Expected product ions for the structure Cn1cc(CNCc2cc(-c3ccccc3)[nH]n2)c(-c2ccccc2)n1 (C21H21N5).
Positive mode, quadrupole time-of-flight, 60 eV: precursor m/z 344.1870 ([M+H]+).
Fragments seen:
>30%: m/z 103.055,115.055,116.051,127.055,130.066,171.092
5-30%: m/z 77.039,144.081
